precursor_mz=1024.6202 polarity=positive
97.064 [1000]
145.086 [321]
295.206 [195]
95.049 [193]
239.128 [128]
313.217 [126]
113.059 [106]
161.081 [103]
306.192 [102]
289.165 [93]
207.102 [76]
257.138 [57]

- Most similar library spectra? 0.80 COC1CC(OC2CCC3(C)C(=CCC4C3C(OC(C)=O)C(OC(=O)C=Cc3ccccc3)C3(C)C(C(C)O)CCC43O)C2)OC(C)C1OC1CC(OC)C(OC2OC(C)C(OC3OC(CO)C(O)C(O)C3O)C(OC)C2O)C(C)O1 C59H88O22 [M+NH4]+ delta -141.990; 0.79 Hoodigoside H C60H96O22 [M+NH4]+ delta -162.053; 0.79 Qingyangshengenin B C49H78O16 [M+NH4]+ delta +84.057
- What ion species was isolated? [M+NH4]+
- Give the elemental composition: C54H86O17
- What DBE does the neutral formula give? 12
- Compound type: Lipids and lipid-like molecules > Steroids and steroid derivatives > Steroidal glycosides
- NPClassifier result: Terpenoids > Steroids
- Best-matching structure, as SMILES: CC=C(C)C(=O)OC1CC2C(CC=C3CC(OC4CC(OC)C(OC5CC(OC)C(OC6CC(OC)C(OC7CC(OC)C(O)C(C)O7)C(C)O6)C(C)O5)C(C)O4)CCC32C)C2(O)CCC(C(C)=O)C12C
- From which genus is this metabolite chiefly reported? Hoodia
- Which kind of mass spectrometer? Orbitrap ID-X
- Which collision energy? 15% (normalized)
